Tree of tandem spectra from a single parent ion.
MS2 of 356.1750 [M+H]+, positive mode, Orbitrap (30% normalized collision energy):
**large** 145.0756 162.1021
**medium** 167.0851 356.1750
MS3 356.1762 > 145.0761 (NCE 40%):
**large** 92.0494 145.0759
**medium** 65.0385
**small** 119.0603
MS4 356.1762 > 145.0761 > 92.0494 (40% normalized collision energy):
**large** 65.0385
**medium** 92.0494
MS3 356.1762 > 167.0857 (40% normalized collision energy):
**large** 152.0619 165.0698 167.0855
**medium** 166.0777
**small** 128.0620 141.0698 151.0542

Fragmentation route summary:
C23H22N3O+ -(C14H13NO)-> C9H9N2+ -(C3H3N)-> C6H6N+
C23H22N3O+ -(C10H11N3O)-> C13H11+
1. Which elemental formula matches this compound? C23H21N3O
2. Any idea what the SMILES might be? O=C(NCCc1nc2ccccc2[nH]1)C(c1ccccc1)c1ccccc1
